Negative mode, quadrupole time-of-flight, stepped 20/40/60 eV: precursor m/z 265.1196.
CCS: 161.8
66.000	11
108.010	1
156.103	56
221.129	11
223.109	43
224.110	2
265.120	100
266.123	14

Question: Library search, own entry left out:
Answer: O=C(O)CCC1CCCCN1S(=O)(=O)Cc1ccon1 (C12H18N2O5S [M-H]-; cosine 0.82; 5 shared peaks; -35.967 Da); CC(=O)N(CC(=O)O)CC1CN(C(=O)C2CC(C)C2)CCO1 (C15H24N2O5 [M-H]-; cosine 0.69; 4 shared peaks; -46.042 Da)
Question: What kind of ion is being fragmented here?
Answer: [M-H]-
Question: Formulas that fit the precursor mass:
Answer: C13H18N2O4 (+0.8 ppm), C11H20F2N2OS (+1.6 ppm), C10H19FN2O5 (-3.5 ppm), C14H19FN2S (+5.9 ppm), C12H21F2O2P (+8.1 ppm); 16 CHNOPSFCl formulas within 10 ppm
Question: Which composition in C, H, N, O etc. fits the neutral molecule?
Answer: C13H18N2O4
Question: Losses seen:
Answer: CO2 (carbon dioxide) to 221.129
Question: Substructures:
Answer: carboxylic acid, amide, piperidine
Question: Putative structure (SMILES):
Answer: Cc1ocnc1C(=O)N1CCCC(CCC(=O)O)C1
